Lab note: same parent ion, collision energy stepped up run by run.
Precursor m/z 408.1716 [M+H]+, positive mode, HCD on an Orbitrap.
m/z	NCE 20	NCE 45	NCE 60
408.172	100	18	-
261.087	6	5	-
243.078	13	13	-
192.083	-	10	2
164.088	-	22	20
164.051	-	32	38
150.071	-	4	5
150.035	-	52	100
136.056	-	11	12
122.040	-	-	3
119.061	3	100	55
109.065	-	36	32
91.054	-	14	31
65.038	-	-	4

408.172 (C23H23FN3O3+) dominates at low energy and 150.035 (C8H5FNO+) at high energy.
formula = C23H22FN3O3
smiles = O(C)c1cc(=O)n(-c2ccccc2C)nc1C(=O)N1c2ccc(F)cc2CCC1C
